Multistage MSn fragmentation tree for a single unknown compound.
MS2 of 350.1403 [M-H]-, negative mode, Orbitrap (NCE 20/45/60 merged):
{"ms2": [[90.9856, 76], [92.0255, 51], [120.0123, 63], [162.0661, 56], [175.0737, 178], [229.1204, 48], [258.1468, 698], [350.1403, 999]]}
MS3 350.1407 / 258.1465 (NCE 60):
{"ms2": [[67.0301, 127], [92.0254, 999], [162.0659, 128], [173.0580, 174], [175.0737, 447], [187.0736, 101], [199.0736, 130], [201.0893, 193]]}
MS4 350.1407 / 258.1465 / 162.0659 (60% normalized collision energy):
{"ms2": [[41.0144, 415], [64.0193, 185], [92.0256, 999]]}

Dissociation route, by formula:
C14H20N7O2S-, minus C2H4O2S gives C12H16N7-, minus C6H10N gives C6H6N6-
Molecular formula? C14H21N7O2S. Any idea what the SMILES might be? Cn1c(-c2ccn[nH]2)nnc1N1CCC(N2CCCS2(=O)=O)CC1.
